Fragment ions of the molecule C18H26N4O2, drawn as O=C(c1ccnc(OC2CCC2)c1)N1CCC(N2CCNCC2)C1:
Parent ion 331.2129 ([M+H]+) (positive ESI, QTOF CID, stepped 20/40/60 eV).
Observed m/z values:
94.0290  0.06 [C5H4NO+] / 122.0244  0.24 [C6H4NO2+] / 176.0712  0.15 [C10H10NO2+] / 191.0819  0.17 [C10H11N2O2+] / 245.1289  0.19 [C14H17N2O2+] /
249.1351  0.05 [C12H17N4O2+] / 277.1663  0.46 [C14H21N4O2+] / 331.2133  1.00 [C18H27N4O2+]
Ion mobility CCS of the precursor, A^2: 187.4
